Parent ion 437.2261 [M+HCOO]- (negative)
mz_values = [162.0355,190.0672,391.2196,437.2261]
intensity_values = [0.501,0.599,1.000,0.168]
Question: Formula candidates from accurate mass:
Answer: C22H30F2N2O2 (+0.9 ppm), C20H35F2O3P (-3.3 ppm), C16H32F4N2O4 (-4.9 ppm), C17H28F4N6 (-8.3 ppm), C14H32N8O3S (-10.0 ppm); 51 CHNOPSFCl formulas within 10 ppm
Question: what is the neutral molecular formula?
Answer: C22H30F2N2O2
Question: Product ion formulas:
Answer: 391.2196 C22H29F2N2O2-, 190.0672 C11H9FNO-
Question: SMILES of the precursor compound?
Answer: CC(C)C(C)NC(=O)C1CCN(C(=O)C2(c3ccc(F)cc3F)CCC2)CC1
Question: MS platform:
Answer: Bruker timsTOF Pro 2
Question: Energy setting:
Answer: 20/40/60 eV combined
Question: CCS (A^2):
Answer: 206.4
